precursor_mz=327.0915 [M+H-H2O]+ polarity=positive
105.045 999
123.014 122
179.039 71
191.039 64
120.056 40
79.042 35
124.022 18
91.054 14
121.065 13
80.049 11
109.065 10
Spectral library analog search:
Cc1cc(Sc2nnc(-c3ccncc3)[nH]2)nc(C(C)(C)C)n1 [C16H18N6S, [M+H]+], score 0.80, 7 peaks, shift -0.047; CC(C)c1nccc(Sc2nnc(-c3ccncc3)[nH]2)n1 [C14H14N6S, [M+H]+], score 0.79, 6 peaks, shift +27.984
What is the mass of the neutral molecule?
344.0943
Candidate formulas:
C17H22Cl2O3 (+0.5 ppm), C16H22ClO4P (+1.1 ppm), C16H16N4O3S (+1.4 ppm); 44 CHNOPSFCl formulas within 5 ppm
Which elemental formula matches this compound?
C16H16N4O3S
Q: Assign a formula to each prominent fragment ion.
191.039 C8H7N4S+; 179.039 C7H7N4S+; 120.056 C6H6N3+; 105.045 C6H5N2+; 79.042 C5H5N+
SMILES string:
N(NC(=O)c1ccncc1)C(=S)NC(=O)COc1cccc(C)c1
Which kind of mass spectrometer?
Orbitrap ID-X
CE:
60% (normalized)
